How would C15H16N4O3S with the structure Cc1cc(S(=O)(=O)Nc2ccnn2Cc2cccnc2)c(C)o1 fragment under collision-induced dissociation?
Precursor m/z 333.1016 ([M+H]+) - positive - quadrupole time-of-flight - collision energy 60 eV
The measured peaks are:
79.0419(14) <C5H5N+>
80.0495(3) <C5H6N+>
93.0576(3) <C6H7N+>
96.0560(8) <C4H6N3+>
105.0452(9)
131.0613(2)
132.0562(3)
133.0640(5)
146.0721(8)
156.0564(15) <C9H6N3+>
173.0829(100) <C9H9N4+>
